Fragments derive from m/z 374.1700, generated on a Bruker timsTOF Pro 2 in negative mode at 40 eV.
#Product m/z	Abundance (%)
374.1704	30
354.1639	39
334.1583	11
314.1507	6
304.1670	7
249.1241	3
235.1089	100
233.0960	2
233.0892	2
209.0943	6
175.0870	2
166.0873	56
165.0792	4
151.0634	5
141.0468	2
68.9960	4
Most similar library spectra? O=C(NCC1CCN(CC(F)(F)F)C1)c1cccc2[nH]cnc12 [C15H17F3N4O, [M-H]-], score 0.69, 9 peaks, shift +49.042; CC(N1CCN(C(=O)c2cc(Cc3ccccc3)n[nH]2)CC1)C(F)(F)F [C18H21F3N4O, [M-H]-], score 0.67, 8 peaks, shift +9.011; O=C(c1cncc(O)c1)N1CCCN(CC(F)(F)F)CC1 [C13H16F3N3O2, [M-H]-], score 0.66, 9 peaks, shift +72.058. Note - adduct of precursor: [M-H]-. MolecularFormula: C17H24F3N3O3. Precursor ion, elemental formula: C17H23F3N3O3-. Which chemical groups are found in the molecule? ester, amide, methoxy, tertiary amine, trifluoromethyl. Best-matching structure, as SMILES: CCc1[nH]c(C(=O)N2CCCN(CC(F)(F)F)CC2)c(C)c1C(=O)OC.
